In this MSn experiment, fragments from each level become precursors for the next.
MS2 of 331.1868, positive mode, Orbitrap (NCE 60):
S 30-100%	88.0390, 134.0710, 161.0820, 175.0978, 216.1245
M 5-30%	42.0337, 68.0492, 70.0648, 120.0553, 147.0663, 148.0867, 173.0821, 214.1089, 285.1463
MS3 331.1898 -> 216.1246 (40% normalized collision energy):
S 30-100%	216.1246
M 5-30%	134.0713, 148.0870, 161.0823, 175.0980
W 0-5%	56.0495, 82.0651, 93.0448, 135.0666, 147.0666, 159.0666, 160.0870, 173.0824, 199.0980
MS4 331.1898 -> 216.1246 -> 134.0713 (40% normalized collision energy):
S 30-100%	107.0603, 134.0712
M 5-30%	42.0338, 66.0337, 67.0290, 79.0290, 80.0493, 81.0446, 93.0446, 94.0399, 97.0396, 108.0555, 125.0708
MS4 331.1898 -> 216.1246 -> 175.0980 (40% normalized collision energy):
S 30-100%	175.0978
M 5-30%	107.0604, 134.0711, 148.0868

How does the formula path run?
C16H23N6O2+ -(C5H9NO2)-> C11H14N5+ -(C4H6N2)-> C7H8N3+
C16H23N6O2+ -(C5H9NO2)-> C11H14N5+ -(C2H3N)-> C9H11N4+
Which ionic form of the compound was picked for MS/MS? [M+H]+. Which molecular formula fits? C16H22N6O2. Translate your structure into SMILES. CCOC(=O)N1CCN(c2nccnc2-n2nc(C)cc2C)CC1.
